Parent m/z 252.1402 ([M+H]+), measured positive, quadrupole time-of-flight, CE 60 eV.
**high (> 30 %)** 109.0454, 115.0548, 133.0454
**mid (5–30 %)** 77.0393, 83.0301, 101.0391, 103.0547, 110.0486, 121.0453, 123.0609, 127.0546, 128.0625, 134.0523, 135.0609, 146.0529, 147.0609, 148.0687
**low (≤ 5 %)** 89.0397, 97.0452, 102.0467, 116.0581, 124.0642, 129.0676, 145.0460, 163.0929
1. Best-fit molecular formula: C14H18FNO2
2. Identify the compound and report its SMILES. COCC(=O)NC1c2cccc(F)c2CCC1C
